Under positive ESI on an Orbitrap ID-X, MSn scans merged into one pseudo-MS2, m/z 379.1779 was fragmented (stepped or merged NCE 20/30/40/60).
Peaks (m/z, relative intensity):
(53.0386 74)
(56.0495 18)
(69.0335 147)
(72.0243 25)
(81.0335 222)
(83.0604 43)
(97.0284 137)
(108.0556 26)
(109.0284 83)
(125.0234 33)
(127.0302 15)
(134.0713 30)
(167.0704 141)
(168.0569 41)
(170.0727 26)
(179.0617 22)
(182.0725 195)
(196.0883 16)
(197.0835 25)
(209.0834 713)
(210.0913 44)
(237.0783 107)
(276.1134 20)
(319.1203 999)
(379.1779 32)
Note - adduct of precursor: [M+H]+. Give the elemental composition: C18H23FN4O4. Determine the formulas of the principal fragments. 319.1203 C15H16FN4O3+, 209.0834 C9H10FN4O+, 182.0725 C8H9FN3O+, 81.0335 C5H5O+, 69.0335 C4H5O+. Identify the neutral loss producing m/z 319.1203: C3H8O. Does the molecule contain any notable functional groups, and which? amide, piperazine, furan, pyrimidine, aryl fluoride. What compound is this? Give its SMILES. Cc1nc(N2CCN(C(=O)c3ccc(COC(C)C)o3)CC2)[nH]c(=O)c1F. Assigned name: 5-fluoro-6-methyl-2-(4-{5-[(propan-2-yloxy)methyl]furan-2-carbonyl}piperazin-1-yl)-3,4-dihydropyrimidin-4-one.
